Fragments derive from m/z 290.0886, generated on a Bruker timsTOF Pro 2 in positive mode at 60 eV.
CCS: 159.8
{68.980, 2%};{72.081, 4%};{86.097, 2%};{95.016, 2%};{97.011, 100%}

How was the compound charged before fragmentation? [M+H]+
If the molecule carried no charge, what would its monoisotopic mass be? 289.0806
Which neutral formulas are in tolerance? C12H19NO3S2 (+2.4 ppm), C14H18Cl2FN (+4.5 ppm), C9H17F2NO5S (+6.1 ppm); 35 CHNOPSFCl formulas within 10 ppm
Best-fit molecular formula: C12H19NO3S2
Major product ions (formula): 97.011 C5H5S+; 72.081 C4H10N+
Deduced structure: CCN(C(=O)Cc1cccs1)C(C)CS(C)(=O)=O
